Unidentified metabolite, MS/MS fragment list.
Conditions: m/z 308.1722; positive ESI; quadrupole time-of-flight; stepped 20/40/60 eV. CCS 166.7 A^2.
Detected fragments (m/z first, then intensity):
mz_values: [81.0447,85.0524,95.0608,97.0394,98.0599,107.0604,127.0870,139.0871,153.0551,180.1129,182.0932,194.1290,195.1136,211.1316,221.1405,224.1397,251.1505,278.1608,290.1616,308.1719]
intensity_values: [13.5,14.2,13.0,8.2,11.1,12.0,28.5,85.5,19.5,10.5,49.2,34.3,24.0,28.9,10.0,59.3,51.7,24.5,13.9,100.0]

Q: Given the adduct [M+H]+, what is the neutral mass? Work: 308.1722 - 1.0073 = 307.1649 Da.
Even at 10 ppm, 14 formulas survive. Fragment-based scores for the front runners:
C14H21N5O3 +1.6 ppm, 100%
C11H22FN5O4 -2.1 ppm, 57%
C12H26N3O4P -3.8 ppm, 54%
C9H22ClN9O +4.4 ppm, 96%
C12H20F3N5O +9.5 ppm, 77%
Going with C14H21N5O3 here - most fragments fit it, +1.6 ppm off, RDBE 7.
Going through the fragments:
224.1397 C11H18N3O2+, loss of C3H4N2O
194.1290 C10H16N3O+, loss of C4H6N2O2
182.0932 C8H12N3O2+, loss of C6H10N2O
139.0871 C7H11N2O+, loss of C7H11N3O2
127.0870 C6H11N2O+, loss of C8H11N3O2
These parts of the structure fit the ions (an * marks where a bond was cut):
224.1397 *CNC1CCOC1c1cnn(CCOC)c1
194.1290 *CCn1cc(C2OCCC2NC*)cn1
182.0932 *C1OCCC1NCc1nonc1C
139.0871 *C(*)c1cnn(CCOC)c1
Compound: (2R,3S)-2-[1-(2-methoxyethyl)-1H-pyrazol-4-yl]-N-[(4-methyl-1,2,5-oxadiazol-3-yl)methyl]oxolan-3-amine. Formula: C14H21N5O3. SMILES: COCCn1cc(C2OCCC2NCc2nonc2C)cn1.
